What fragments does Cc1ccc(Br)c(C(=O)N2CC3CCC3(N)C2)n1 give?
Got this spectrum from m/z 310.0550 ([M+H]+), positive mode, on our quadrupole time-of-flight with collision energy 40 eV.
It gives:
high (> 30 %):
169.9606 [C6H5BrN+] 249.9981 [C10H9BrN3+] 251.0058
mid (5–30 %):
90.0343 [C6H4N+] 143.0612 [C9H7N2+] 171.0798 171.9762 [C6H7BrN+] 187.9716 196.9716 [C7H6BrN2+] 197.9565 [C7H5BrNO+] 209.9794 [C8H7BrN2+] 222.9871 [C9H8BrN2+] 226.9815 [C8H8BrN2O+] 237.9977 [C9H9BrN3+] 252.0045 [C11H11BrNO+] 292.0449 [C13H15BrN3+]
